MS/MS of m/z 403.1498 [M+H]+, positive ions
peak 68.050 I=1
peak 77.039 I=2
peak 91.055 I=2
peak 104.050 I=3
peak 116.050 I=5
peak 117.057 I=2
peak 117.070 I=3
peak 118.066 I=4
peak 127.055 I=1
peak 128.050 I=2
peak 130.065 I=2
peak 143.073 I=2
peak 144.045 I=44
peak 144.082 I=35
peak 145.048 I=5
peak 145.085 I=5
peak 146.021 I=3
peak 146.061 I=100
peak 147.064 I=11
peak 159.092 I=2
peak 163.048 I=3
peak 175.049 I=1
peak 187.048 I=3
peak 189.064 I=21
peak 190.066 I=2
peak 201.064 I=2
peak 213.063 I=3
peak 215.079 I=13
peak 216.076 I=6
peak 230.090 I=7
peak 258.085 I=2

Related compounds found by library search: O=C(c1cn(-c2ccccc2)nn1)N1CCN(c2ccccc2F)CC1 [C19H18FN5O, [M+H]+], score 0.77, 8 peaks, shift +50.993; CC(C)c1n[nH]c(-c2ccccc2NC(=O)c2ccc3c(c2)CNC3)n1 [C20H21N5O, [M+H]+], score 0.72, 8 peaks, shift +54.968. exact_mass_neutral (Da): 402.1416. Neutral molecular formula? C19H17F3N6O. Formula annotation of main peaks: 230.090 C10H11F3N3+; 215.079 C10H10F3N2+; 189.064 C8H8F3N2+. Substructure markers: 77.039 = phenyl. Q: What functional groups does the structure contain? amide, benzene ring, pyridine, piperazine, trifluoromethyl. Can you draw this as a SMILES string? O=C(c1cn(-c2ccccc2)nn1)N1CCN(c2ccc(C(F)(F)F)cn2)CC1. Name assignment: 1-(1-phenyl-1H-1,2,3-triazole-4-carbonyl)-4-[5-(trifluoromethyl)pyridin-2-yl]piperazine. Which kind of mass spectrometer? Bruker timsTOF Pro 2. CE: 40 eV. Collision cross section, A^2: 190.4.
